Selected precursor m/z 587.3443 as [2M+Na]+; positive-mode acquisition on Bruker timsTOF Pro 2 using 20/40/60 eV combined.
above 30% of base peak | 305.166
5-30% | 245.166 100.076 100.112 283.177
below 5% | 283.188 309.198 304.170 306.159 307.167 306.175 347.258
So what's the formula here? C15H26N2OS. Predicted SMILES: O=C1CC2(CCN(CCSC3CCCCC3)C2)CN1.
